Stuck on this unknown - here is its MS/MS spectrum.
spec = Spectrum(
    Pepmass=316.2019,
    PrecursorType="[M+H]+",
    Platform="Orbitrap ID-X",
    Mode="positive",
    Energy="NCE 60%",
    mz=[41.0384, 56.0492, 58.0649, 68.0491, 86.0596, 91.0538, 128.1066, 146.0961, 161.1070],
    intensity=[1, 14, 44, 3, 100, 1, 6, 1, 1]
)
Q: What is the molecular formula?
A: C18H25N3O2
Q: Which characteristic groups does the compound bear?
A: tertiary amine, benzene ring, morpholine
Q: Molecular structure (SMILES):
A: CC(C)c1ccc(-c2noc(C3CN(C(C)C)CCO3)n2)cc1
